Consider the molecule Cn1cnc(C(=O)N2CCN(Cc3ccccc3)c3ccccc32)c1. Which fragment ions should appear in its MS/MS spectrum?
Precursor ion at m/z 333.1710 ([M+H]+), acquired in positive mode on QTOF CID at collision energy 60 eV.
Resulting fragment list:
dominant (30-100%) | 109.0400 [C5H5N2O+]
intermediate (5-30%) | 81.0453 [C4H5N2+]; 92.0503 [C6H6N+]; 132.0684 [C8H8N2+]; 133.0765 [C8H9N2+]
minor (0-5%) | 82.0528 [C4H6N2+]; 91.0551 [C7H7+]; 131.0610 [C8H7N2+]
Ion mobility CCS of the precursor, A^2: 179.4
